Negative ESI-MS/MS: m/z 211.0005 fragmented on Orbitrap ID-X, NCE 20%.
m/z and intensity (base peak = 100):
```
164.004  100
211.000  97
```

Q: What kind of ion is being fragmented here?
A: [M-H]-
Q: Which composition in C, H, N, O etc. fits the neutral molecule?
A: C8H8N2OS2
Q: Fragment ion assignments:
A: 164.004 C7H4N2OS-
Q: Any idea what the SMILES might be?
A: CSC1=N[S+]([O-])c2ccccc2N1
